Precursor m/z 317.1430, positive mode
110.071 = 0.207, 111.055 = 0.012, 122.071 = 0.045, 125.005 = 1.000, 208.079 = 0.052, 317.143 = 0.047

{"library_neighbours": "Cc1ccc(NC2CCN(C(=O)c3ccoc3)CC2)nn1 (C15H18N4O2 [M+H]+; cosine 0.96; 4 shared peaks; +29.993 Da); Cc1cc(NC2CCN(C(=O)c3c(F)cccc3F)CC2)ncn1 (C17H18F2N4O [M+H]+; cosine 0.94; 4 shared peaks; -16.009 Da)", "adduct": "[M+H]+", "formula": "C16H20N4OS", "fragments": "208.079 C11H14NOS+, 125.005 C6H5OS+, 122.071 C6H8N3+, 110.071 C5H8N3+", "groups": "amide; piperidine; thiophene; pyrimidine", "smiles": "Cc1csc(C(=O)N2CCC(Nc3cc(C)ncn3)CC2)c1", "instrument": "Orbitrap ID-X", "collision_energy": "45% (normalized)"}
